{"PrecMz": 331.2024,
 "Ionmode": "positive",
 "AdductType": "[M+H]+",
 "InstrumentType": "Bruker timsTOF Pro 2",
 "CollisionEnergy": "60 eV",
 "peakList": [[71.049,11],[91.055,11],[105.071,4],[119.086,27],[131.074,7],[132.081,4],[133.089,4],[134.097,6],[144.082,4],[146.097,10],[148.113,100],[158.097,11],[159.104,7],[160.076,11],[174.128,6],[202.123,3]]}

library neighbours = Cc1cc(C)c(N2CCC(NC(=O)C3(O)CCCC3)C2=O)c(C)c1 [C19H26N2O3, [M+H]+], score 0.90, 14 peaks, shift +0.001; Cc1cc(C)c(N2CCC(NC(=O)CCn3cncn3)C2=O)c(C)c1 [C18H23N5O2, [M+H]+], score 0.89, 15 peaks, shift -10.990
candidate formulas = C16H27FN2O4 (-1.1 ppm), C19H26N2O3 (+2.4 ppm), C17H31O4P (-2.6 ppm); 26 CHNOPSFCl formulas within 10 ppm
formula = C19H26N2O3
smiles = Cc1cc(C)c(N2CCC(NC(=O)CC3CCCO3)C2=O)c(C)c1
